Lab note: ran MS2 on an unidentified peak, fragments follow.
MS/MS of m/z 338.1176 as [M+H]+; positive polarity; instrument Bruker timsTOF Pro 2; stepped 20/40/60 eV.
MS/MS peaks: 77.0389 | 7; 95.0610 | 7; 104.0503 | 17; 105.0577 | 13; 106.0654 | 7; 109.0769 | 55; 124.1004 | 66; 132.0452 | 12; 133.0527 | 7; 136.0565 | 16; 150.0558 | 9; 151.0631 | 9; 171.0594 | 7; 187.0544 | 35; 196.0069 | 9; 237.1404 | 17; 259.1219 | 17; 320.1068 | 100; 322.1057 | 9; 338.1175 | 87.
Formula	C15H19N3O4S
Smiles	CCn1nc(C)c(S(=O)(=O)Nc2ccc(C)c(C(=O)O)c2)c1C
